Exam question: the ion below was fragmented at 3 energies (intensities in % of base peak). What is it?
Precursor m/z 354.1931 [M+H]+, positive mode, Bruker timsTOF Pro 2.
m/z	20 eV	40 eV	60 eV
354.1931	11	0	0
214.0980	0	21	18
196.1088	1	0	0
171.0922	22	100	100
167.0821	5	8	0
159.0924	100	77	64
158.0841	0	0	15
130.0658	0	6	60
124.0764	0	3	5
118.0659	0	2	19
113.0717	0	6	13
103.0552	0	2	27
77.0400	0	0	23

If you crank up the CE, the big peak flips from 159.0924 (C10H11N2+) to 171.0922 (C11H11N2+).
Q: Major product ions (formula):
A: 214.0980 C12H12N3O+; 171.0922 C11H11N2+; 159.0924 C10H11N2+; 158.0841 C10H10N2+; 118.0659 C8H8N+; 113.0717 C5H9N2O+; 77.0400 C6H5+
Q: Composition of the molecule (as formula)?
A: C19H23N5O2
Q: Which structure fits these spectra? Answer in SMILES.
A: Cc1nn(-c2ccccc2)cc1CNC(=O)N1CCC2(CNC(=O)C2)C1
